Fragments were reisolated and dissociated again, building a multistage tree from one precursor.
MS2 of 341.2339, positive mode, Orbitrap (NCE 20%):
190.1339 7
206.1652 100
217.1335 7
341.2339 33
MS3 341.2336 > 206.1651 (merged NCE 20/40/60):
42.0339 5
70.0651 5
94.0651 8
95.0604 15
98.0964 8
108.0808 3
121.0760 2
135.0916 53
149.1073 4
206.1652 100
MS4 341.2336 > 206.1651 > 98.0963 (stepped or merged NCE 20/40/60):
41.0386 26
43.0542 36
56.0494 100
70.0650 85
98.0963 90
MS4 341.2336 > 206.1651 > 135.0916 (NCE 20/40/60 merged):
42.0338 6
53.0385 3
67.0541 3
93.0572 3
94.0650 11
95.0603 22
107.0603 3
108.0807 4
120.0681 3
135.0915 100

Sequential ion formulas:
C20H29N4O+ -(C8H9NO)-> C12H20N3+ -(C6H8N2)-> C6H12N+
C20H29N4O+ -(C8H9NO)-> C12H20N3+ -(C4H9N)-> C8H11N2+
Adduct: [M+H]+
Formula: C20H28N4O
Smiles: CCC(C(=O)Nc1ccc(C)cc1)N1CCC(c2ccn(C)n2)CC1
